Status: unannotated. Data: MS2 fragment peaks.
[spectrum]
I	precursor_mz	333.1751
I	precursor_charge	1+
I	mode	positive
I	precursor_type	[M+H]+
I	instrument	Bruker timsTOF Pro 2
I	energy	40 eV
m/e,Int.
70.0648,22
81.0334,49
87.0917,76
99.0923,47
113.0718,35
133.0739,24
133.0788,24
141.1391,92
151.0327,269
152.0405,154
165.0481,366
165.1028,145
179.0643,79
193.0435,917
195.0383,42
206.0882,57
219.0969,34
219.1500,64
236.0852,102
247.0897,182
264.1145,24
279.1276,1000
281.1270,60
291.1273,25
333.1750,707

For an [M+H]+ ion, the uncharged species has mass 333.1751 - 1.0073 = 332.1678 Da.
Accurate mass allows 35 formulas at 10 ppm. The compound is C17H24N4OS (+2.2 ppm, 8 rings plus double bonds).
What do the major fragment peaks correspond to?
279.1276 C13H19N4OS+, loss of C4H6
247.0897 C13H15N2OS+, loss of C4H10N2
193.0435 C9H9N2OS+, loss of C8H16N2
165.0481 C8H9N2S+, loss of C9H16N2O
151.0327 C7H7N2S+, loss of C10H18N2O
Possible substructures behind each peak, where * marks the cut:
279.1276 *N1CCN(C(=O)CCc2csc3nc(C)cn23)CC1
193.0435 *C(=O)CCc1csc2nc(C)cn12
165.0481 *CCc1csc2nc(C)cn12
151.0327 *Cc1csc2nc(C)cn12
Hence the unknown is Cc1cn2c(CCC(=O)N3CCN(CC4CC4)CC3)csc2n1, corresponding to C17H24N4OS.
